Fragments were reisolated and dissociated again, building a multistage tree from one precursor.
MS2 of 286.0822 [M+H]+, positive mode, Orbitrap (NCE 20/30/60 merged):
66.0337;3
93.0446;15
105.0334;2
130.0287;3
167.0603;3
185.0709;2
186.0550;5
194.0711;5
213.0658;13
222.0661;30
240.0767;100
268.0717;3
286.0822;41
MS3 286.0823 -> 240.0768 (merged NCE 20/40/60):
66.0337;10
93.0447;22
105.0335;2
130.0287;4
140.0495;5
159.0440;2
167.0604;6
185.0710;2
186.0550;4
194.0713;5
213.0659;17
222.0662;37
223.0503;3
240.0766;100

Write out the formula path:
C14H12N3O4+ -(CH2O2)-> C13H10N3O2+
formula: C14H11N3O4
class: Organic acids and derivatives > Carboxylic acids and derivatives > Amino acids, peptides, and analogues
smiles: O=C(O)C(Cc1cnc[nH]1)N1C(=O)c2ccccc2C1=O
name: phathalic-anhydride L-histidine
